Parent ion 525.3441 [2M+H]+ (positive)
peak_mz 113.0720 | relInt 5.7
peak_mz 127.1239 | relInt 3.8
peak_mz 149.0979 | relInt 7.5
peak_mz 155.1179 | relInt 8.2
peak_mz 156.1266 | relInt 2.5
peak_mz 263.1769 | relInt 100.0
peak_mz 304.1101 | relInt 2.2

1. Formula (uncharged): C15H22N2O2
2. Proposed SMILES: c1(OC(CC)C(=O)N2CCC(N)C2)cccc(C)c1
3. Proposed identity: 1-(3-aminopyrrolidin-1-yl)-2-(3-methylphenoxy)butan-1-one
4. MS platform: Bruker timsTOF Pro 2
5. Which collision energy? 40 eV
6. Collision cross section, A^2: 225.5
